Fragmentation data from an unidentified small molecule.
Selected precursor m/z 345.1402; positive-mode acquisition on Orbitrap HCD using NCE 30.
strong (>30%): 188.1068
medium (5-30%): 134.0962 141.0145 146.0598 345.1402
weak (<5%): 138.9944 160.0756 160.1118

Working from [M+H]+: M = 345.1402 - 1.0073 = 344.1329 Da.
At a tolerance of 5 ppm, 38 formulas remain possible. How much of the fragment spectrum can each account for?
C14H19ClF2N6 +0.4 ppm, 97%
C13H20N4O7 -0.8 ppm, 97%
C19H18F2N2O2 -2.1 ppm, 100%
C12H15F3N8O +2.4 ppm, 97%
C19H18F2N2O2 and C13H20N4O7 tie on the fragments. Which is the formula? C19H18F2N2O2 (-2.1 ppm, RDBE 11).
Interpretation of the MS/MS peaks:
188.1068 C12H14NO+, loss of C7H5F2NO
160.1118 C11H14N+, loss of C8H5F2NO2
146.0598 C9H8NO+, loss of C10H11F2NO
141.0145 C7H3F2O+, loss of C12H16N2O
134.0962 C9H12N+, loss of C10H7F2NO2
Fragments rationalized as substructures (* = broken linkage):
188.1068 *C1CCN(c2ccc(C)c(C)c2)C1=O
146.0598 *C(=O)N(*)c1ccc(C)c(C)c1
141.0145 *C(=O)c1cc(F)cc(F)c1
134.0962 *CN(*)c1ccc(C)c(C)c1
Answer: C19H18F2N2O2, Cc1ccc(N2CCC(NC(=O)c3cc(F)cc(F)c3)C2=O)cc1C
